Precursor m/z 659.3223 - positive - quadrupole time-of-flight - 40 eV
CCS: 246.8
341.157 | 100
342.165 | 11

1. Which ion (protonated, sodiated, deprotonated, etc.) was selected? [2M+Na]+
2. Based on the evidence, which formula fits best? C14H21F3N4O
3. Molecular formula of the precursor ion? C28H42F6N8NaO2+
